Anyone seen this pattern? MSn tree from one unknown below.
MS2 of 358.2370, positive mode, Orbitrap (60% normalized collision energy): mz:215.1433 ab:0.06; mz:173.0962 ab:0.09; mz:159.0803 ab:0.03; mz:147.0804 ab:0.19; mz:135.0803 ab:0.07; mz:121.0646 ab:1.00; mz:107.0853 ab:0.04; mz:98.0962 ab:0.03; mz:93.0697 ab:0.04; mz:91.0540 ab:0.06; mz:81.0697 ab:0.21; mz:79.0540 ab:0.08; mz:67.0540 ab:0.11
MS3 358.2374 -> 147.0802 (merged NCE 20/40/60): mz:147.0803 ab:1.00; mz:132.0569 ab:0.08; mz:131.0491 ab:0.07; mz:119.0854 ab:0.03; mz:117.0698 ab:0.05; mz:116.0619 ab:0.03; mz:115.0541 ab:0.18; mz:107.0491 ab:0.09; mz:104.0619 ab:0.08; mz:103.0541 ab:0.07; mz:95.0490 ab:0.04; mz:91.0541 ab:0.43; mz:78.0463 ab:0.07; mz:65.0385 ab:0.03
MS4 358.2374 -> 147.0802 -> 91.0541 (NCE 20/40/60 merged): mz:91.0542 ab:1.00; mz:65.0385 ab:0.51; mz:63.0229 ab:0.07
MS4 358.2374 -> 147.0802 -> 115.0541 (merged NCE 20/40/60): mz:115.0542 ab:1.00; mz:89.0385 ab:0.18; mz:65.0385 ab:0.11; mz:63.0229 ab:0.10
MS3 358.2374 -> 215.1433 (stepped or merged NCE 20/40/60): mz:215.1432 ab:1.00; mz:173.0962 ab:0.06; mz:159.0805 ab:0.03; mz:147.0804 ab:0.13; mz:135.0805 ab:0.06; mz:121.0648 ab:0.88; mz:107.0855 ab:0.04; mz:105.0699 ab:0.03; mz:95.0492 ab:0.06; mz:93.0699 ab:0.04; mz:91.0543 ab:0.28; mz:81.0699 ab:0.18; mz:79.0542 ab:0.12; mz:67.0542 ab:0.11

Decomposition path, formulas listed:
C22H32NO3+ -(C12H21NO2)-> C10H11O+ -(C3H4O)-> C7H7+
C22H32NO3+ -(C12H21NO2)-> C10H11O+ -(CH4O)-> C9H7+
C22H32NO3+ -(C7H13NO2)-> C15H19O+
{"adduct": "[M+H]+", "formula": "C22H31NO3", "smiles": "COc1cccc(CC2(C(=O)NC3CCCCC3O)CC3CCC2C3)c1"}
